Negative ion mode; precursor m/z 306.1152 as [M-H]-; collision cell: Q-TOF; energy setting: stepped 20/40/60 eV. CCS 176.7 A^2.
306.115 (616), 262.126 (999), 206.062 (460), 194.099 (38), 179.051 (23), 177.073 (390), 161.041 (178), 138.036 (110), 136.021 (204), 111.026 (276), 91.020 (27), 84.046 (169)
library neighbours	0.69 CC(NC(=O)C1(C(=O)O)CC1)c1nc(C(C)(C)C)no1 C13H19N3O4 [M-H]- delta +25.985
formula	C16H18FNO4
smiles	OC(=O)C1(C(=O)NC2CC(C)(C)Oc3cc(F)ccc32)CC1
